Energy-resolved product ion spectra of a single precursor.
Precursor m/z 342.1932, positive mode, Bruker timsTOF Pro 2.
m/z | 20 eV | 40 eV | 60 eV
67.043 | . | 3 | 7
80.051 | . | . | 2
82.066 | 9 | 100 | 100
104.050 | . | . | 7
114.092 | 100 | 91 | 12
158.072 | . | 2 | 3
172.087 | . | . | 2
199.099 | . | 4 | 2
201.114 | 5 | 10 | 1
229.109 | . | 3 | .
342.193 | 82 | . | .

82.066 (C5H8N+) becomes the base peak at high energy, while 114.092 (C6H12NO+) holds that role at low energy.
1. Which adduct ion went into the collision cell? [M+H]+
2. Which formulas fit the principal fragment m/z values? 201.114 C11H13N4+, 114.092 C6H12NO+, 82.066 C5H8N+
3. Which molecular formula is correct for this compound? C18H23N5O2
4. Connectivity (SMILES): COC1CC(C(=O)N2CCn3c(nnc3-c3ccccc3)C2)N(C)C1
5. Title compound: (2S,4S)-4-methoxy-1-methyl-2-{3-phenyl-5H,6H,7H,8H-[1,2,4]triazolo[4,3-a]pyrazine-7-carbonyl}pyrrolidine
